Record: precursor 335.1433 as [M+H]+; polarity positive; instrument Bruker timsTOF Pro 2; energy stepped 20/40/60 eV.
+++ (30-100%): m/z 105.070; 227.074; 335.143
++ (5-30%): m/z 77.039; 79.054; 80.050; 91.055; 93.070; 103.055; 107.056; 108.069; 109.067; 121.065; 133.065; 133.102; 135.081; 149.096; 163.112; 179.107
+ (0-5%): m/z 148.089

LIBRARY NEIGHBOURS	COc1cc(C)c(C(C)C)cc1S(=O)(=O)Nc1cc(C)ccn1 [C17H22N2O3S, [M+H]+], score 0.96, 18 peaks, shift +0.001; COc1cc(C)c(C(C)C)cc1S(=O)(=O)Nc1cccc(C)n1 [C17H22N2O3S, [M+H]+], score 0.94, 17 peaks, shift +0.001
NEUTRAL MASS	334.1351
CANDIDATE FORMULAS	C15H16F2N6O (+2.0 ppm), C17H22N2O3S (+2.7 ppm), C14H20F2N2O5 (+6.0 ppm), C10H19FN8O2S (+7.3 ppm); 62 CHNOPSFCl formulas within 10 ppm
FORMULA	C17H22N2O3S
DIAGNOSTIC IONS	91.055 = benzyl/tropylium; 77.039 = phenyl
SMILES	COc1cc(C)c(C(C)C)cc1S(=O)(=O)Nc1ncccc1C
NAME	2-methoxy-4-methyl-N-(3-methylpyridin-2-yl)-5-(propan-2-yl)benzene-1-sulfonamide
